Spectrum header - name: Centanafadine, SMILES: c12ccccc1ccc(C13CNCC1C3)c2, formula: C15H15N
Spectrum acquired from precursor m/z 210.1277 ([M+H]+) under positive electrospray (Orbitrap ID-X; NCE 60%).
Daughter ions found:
115.054,4%
128.062,4% = C10H8+
141.070,28% = C11H9+
142.078,3% = C11H10+
152.062,4% = C12H8+
154.065,4%
165.070,6% = C13H9+
167.073,3% = C12H9N+
168.081,100% = C12H10N+
169.089,23% = C12H11N+
178.078,31% = C14H10+
